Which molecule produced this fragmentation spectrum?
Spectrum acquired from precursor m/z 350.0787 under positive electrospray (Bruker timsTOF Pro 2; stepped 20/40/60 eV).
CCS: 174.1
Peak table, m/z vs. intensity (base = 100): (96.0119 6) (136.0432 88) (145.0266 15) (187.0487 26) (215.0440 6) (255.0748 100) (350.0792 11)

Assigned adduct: [M+H]+. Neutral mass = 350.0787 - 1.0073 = 349.0714 Da.
Within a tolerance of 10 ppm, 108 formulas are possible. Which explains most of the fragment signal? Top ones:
C16H16NO6P -0.3 ppm, 100%
C13H12ClF4N5 -0.9 ppm, 100%
C11H8F5N7O +1.1 ppm, 100%
C15H12FN3O6 +1.2 ppm, 100%
C13H14F3N3O3S +1.8 ppm, 100%
Explained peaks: C13H14F3N3O3S ties C16H16NO6P. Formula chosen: C13H14F3N3O3S (+1.8 ppm, RDBE 7).
Sub-formulas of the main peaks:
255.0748 C12H10F3N2O+, loss of CH5NO2S
187.0487 C8H6F3N2+, loss of C5H9NO3S
145.0266 C7H4F3+, loss of C6H11N3O3S
136.0432 C4H10NO2S+, loss of C9H5F3N2O
96.0119 CH6NO2S+, loss of C12H9F3N2O
Verdict: CC(C)(NS(C)(=O)=O)c1nc(-c2cccc(C(F)(F)F)c2)no1 (formula C13H14F3N3O3S).
